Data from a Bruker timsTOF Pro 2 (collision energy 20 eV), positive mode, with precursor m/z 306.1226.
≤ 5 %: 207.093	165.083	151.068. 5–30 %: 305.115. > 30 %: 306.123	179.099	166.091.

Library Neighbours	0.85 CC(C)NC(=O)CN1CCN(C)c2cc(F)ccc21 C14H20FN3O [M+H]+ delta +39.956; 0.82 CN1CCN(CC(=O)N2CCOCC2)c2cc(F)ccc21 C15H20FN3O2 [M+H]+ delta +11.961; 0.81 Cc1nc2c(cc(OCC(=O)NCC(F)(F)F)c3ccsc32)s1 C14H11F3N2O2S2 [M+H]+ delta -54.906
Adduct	[M+H]+
Candidate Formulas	C13H15F4N3O (+0.7 ppm), C8H21F2N5OS2 (-0.8 ppm), C13H16ClN7 (-0.8 ppm), C11H20F4NO2P (-4.8 ppm), C14H11N9 (+5.2 ppm); 38 CHNOPSFCl formulas within 10 ppm
Formula	C13H15F4N3O
Fragments	305.115 C13H15F4N3O+, 166.091 C6H12F2N2O+
Smiles	CN1CCN(CC(=O)NCC(F)(F)F)c2ccc(F)cc21
Name	2-(6-fluoro-4-methyl-1,2,3,4-tetrahydroquinoxalin-1-yl)-N-(2,2,2-trifluoroethyl)acetamide
